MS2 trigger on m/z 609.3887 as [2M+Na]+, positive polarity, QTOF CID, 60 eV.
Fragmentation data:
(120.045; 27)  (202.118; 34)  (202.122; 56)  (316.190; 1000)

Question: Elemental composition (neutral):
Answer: C17H27NO3
Question: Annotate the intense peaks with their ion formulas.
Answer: 202.122 C13H16NO+
Question: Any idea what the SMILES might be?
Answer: C1CC(C)CC(c2ccc(C)o2)N1C(=O)CC(O)C(C)C
Question: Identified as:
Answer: 3-hydroxy-4-methyl-1-[4-methyl-2-(5-methylfuran-2-yl)piperidin-1-yl]pentan-1-one
